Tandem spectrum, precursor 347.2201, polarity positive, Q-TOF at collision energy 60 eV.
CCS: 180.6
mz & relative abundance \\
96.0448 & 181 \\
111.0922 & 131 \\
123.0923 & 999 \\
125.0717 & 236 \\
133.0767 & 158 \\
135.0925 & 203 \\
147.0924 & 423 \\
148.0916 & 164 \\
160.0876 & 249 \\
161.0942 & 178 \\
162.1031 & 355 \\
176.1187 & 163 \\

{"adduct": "[M+H]+", "formula": "C17H26N6O2", "smiles": "CCCc1noc(CNC2CC(=O)N(C)C2c2c(C)nn(C)c2C)n1"}
